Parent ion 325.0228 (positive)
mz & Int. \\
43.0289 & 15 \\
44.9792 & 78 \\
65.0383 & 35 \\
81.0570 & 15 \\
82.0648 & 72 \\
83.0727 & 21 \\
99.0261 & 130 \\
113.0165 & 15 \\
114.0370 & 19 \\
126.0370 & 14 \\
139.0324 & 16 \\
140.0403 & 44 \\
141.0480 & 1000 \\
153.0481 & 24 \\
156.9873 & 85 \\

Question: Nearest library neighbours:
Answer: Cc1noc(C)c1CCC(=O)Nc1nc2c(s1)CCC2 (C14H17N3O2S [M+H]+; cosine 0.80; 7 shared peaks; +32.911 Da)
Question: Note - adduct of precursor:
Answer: [M+H]+
Question: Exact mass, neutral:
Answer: 324.0158
Question: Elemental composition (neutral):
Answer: C14H13ClN2OS2
Question: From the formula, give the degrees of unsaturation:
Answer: 9
Question: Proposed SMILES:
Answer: O=C(CSc1ccc(Cl)cc1)Nc1nc2c(s1)CCC2
Question: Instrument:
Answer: Orbitrap ID-X
Question: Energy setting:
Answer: NCE 60
